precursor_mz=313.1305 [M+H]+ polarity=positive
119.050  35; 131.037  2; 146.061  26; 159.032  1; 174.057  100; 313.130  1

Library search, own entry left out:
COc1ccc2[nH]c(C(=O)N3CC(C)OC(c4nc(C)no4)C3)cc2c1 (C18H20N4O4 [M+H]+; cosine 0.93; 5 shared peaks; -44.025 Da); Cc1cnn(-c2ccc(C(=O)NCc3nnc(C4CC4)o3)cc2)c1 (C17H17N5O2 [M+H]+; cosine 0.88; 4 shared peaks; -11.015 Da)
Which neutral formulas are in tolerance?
C13H17FN4O4 (-0.5 ppm), C13H23ClF2N2S (-2.0 ppm), C16H16N4O3 (+3.1 ppm), C11H22F2N4S2 (-7.0 ppm); 41 CHNOPSFCl formulas within 10 ppm
What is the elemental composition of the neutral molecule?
C16H16N4O3
Main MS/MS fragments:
174.057 C10H8NO2+; 146.061 C9H8NO+
What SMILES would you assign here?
COc1ccc2[nH]c(C(=O)NCc3nnc(C4CC4)o3)cc2c1
Instrument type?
Bruker timsTOF Pro 2
Energy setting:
20/40/60 eV combined
CCS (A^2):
180.3
